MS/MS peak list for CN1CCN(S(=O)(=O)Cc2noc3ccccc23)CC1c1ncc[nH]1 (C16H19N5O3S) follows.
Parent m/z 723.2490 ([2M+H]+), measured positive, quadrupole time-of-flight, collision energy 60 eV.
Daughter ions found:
above 30% of base peak	69.0448 / 98.0845 / 230.1294
5-30%	85.0735 / 97.0758
below 5%	106.0548
